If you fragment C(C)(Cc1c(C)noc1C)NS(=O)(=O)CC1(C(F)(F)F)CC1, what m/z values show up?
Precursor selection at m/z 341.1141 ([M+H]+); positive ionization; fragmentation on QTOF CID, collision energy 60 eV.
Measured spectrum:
strong (>30%): 77.020 [C3H3F2+] 80.050 [C5H6N+] 81.058 [C5H7N+] 82.066 [C5H8N+] 83.030 96.082 [C6H10N+] 103.036 [C5H5F2+]
medium (5-30%): 75.005 [C3HF2+] 79.055 94.066 95.074 [C6H9N+] 96.069 97.066 98.061 [C5H8NO+] 110.061 122.061
Collision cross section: 167.0
